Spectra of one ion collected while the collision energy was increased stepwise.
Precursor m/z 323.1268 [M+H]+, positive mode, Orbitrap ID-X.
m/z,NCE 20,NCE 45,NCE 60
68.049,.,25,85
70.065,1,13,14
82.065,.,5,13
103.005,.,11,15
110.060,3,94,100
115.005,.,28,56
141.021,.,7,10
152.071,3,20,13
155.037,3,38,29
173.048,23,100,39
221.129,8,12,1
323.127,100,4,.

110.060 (C6H8NO+) becomes the base peak at high energy, while 323.127 (C15H20ClN4O2+) holds that role at low energy.
Major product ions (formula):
221.129 C12H17N2O2+, 155.037 C7H8ClN2+, 152.071 C8H10NO2+, 141.021 C6H6ClN2+, 115.005 C4H4ClN2+, 110.060 C6H8NO+, 103.005 C3H4ClN2+, 82.065 C5H8N+
Which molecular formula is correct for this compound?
C15H19ClN4O2
SMILES:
Cc1noc(C)c1CCC(=O)N1CC(Cn2cc(Cl)cn2)C1
